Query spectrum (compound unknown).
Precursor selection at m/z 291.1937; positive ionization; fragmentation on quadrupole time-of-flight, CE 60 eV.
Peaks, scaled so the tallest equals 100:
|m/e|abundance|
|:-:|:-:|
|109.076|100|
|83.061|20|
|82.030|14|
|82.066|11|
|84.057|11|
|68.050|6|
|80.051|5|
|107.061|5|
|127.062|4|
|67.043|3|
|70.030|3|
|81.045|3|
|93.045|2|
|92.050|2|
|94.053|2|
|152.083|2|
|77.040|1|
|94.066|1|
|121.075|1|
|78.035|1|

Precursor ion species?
[M+H]+
What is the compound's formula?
C14H22N6O
Q: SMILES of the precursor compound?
Cc1nn(C(C)(C)C)cc1C(C)NC(=O)c1cnnn1C
